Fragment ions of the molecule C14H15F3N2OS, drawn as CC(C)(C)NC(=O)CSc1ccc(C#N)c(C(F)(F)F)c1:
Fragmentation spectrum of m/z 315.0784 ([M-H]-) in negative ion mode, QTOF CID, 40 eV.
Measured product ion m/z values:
ion at 141.9747, 5; ion at 170.0217, 100 "C8H3F3N-"; ion at 196.0005, 7; ion at 196.0049, 32; ion at 201.9929, 32 "C8H3F3NS-"; ion at 213.0797, 3; ion at 216.0102, 33 "C9H5F3NS-"
